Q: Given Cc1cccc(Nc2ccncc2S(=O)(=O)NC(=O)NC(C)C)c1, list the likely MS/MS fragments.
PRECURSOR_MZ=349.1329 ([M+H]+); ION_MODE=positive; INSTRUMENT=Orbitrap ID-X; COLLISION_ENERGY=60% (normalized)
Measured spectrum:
# Ion m/z,height
125.0164,221
168.0678,873
182.0835,252
183.0914,999
198.0783,81
199.0862,83
230.0505,90
264.0797,65
